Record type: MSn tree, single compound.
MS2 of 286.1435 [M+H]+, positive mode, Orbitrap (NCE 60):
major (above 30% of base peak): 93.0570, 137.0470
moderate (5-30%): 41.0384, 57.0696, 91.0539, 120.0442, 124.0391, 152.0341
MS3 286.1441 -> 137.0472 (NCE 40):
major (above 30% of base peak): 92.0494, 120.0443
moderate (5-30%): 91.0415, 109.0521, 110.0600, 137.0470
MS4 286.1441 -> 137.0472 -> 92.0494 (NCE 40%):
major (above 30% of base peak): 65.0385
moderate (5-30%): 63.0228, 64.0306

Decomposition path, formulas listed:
C17H20NO3+ -(C10H13O)-> C7H7NO2+ -(CHO2)-> C6H6N+
{"formula": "C17H19NO3", "smiles": "CCCCNc1cc(C(=O)O)ccc1Oc1ccccc1"}
